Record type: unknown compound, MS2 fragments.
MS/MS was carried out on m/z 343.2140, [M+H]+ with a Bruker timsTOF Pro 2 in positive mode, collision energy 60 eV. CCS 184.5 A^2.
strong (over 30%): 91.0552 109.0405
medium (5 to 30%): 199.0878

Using [M+H]+, the arithmetic 343.2140 - 1.0073 gives 342.2067 Da for M.
Taking C19H26N4O2 from the 32 candidates at 10 ppm (+3.4 ppm error, RDBE 9).
Subformula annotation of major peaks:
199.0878 C12H11N2O+, loss of C7H16N2O
109.0405 C5H5N2O+, loss of C14H22N2O
91.0552 C7H7+, loss of C12H20N4O2; benzyl/tropylium
Pretty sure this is 3-[N-benzyl-1-(1-tert-butyl-5-methyl-1H-pyrazol-3-yl)formamido]propanamide, C19H26N4O2, SMILES Cc1cc(C(=O)N(CCC(N)=O)Cc2ccccc2)nn1C(C)(C)C.
